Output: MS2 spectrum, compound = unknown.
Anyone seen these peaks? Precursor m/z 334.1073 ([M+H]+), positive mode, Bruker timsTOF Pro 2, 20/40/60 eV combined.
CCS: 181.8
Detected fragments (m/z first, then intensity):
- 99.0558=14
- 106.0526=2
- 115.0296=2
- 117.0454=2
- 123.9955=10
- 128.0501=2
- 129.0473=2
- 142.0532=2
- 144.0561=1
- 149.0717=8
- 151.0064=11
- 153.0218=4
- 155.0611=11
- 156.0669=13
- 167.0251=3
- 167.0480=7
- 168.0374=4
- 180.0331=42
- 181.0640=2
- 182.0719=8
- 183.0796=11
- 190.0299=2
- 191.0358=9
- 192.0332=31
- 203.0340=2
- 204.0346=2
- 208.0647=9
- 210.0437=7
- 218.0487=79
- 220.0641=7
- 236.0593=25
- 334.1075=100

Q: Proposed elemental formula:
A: C15H16ClN5O2
Q: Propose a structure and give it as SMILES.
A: Cc1nc(N2CC(O)C(Oc3cnn(C)c3)C2)c(Cl)cc1C#N
